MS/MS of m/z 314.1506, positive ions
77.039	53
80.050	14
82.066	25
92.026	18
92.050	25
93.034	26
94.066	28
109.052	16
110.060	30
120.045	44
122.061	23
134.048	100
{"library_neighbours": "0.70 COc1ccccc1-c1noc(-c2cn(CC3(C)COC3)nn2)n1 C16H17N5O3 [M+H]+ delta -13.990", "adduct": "[M+H]+", "formula": "C17H19N3O3", "groups": "methoxy, benzene ring", "name": "5-[(3,5-diethyl-1,2-oxazol-4-yl)methyl]-3-(2-methoxyphenyl)-1,2,4-oxadiazole", "smiles": "o1nc(-c2ccccc2OC)nc1Cc1c(CC)noc1CC", "instrument": "Bruker timsTOF Pro 2", "collision_energy": "60 eV", "ccs": "170.2"}
